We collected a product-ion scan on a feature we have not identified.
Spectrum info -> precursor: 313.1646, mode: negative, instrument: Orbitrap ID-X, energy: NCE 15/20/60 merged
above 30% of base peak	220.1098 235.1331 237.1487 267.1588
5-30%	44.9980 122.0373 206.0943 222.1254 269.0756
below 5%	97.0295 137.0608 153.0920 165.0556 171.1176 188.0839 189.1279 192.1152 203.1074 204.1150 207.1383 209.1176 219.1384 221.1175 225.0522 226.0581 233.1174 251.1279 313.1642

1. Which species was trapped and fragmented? [M+HCOO]-
2. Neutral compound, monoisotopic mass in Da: 268.1675
3. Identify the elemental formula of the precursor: C16H25O6-
4. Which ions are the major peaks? 267.1588 C15H23O4-, 237.1487 C14H21O3-, 235.1331 C14H19O3-, 222.1254 C13H18O3-, 220.1098 C13H16O3-, 206.0943 C12H14O3-, 204.1150 C13H16O2-, 122.0373 C7H6O2-
5. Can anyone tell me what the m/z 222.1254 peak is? C13H18O3-
6. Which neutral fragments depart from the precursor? CH2O2 (formic acid from the adduct) to 267.1588
7. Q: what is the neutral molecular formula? C15H24O4
8. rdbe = 4
9. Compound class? Carbonyl compounds
10. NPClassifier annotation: Terpenoids; Sesquiterpenoids
11. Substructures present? ketone; alcohol
12. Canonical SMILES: CC1=CC(=O)C2C(C)(C)CC(O)CC2(C)C1(O)CO
13. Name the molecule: Ustusol b
